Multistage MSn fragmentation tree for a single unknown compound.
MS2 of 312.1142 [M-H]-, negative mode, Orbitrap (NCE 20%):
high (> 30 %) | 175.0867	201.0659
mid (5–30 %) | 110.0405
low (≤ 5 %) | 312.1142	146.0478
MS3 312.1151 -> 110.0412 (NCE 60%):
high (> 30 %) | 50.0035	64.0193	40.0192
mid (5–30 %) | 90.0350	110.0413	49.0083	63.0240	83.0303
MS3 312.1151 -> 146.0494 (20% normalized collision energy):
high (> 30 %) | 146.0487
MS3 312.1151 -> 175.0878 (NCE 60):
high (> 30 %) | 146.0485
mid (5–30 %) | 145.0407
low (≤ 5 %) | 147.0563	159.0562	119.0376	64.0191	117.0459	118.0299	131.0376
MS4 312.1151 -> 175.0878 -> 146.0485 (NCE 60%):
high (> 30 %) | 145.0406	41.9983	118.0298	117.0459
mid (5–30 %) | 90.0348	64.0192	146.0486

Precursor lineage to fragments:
C17H15FN3O2- -(C11H10N2O2)-> C6H5FN-
C17H15FN3O2- -(C7H4FNO)-> C10H11N2O- -(C2H5)-> C8H6N2O-
1. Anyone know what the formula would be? C17H16FN3O2
2. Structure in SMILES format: CCN1C(=O)Cc2cc(NC(=O)Nc3ccc(F)cc3)ccc21
